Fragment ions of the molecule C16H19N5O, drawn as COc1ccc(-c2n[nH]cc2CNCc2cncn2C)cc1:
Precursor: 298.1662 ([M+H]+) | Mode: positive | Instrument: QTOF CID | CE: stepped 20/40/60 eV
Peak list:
++ [5 to 30%]:
112.0872; 117.0574; 160.0762; 172.0636
+++ [over 30%]:
83.0606; 187.0873; 298.1666
Ion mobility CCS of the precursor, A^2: 166.0
